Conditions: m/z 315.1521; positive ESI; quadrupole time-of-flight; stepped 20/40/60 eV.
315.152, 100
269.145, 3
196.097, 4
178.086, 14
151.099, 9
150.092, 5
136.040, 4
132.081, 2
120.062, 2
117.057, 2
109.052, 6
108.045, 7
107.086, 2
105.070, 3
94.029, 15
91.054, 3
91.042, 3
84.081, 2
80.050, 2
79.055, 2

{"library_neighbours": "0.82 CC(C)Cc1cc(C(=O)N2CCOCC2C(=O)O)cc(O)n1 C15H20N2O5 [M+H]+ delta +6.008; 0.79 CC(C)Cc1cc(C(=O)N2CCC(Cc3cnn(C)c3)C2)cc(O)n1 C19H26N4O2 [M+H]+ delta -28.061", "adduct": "[M+H]+", "formula": "C15H20F2N2O3", "groups": "amide; alcohol; pyridine; pyrrolidine", "smiles": "CC(C)Cc1cc(C(=O)N2CC(F)(F)CC2CO)cc(O)n1"}
